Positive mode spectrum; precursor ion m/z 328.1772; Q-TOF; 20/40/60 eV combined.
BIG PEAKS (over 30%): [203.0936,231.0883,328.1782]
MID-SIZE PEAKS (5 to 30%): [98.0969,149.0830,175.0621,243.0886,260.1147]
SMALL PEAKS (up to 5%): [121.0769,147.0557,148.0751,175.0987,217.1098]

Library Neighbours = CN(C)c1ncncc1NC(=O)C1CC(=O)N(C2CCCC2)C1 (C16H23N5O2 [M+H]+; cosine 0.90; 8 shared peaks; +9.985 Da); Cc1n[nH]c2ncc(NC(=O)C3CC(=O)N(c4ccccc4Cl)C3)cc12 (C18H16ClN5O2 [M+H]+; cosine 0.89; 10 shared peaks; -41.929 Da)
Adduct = [M+H]+
Candidate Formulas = C17H21N5O2 (+1.2 ppm), C14H31ClNO3P (-9.4 ppm), C17H26FNO2S (+9.5 ppm); 30 CHNOPSFCl formulas within 10 ppm
Formula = C17H21N5O2
Fragments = 260.1147 C12H14N5O2+; 243.0886 C12H11N4O2+; 231.0883 C11H11N4O2+; 203.0936 C10H11N4O+; 175.0621 C8H7N4O+; 149.0830 C7H9N4+; 121.0769 C7H9N2+; 98.0969 C6H12N+
Smiles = Cc1n[nH]c2ncc(NC(=O)C3CC(=O)N(C4CCCC4)C3)cc12
